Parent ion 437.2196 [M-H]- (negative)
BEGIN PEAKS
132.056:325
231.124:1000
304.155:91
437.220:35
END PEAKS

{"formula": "C24H30N4O4", "fragments": "304.155 C17H22NO4-, 231.124 C12H15N4O-, 132.056 C7H6N3-", "smiles": "CCCC(NC(=O)Cc1ccc(OCC)c(OCC)c1)C(=O)Nc1nc2ccccc2[nH]1", "name": "N-(1H-1,3-BENZODIAZOL-2-YL)-2-[2-(3,4-DIETHOXYPHENYL)ACETAMIDO]PENTANAMIDE", "instrument": "Orbitrap ID-X", "collision_energy": "NCE 30"}
